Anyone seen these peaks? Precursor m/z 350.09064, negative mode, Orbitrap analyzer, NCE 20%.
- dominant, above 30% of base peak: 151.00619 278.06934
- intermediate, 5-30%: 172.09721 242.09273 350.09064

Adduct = [M-H]-
Candidate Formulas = C16H18ClN3O4 (-1.9 ppm), C9H14F5N5O4 (+3.8 ppm), C9H24Cl2N5O3P (-4.2 ppm), C11H20F3NO6S (+4.5 ppm), C17H21NO3S2 (+4.6 ppm); 46 CHNOPSFCl formulas within 5 ppm
Formula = C16H18ClN3O4
Fragments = 278.06934 C13H13ClN3O2-, 242.09273 C13H12N3O2-, 172.09721 C8H14NO3-, 151.00619 C7H4ClN2-
Smiles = O=C(O)CCN(CC1CCCO1)C(=O)c1cnn2cccc(Cl)c12
